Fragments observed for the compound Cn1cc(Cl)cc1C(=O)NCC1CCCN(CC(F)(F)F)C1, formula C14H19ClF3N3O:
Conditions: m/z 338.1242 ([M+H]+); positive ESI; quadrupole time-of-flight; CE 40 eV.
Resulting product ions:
87.0002 2
114.0112 6
126.0530 2
142.0059 100
Collision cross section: 171.6
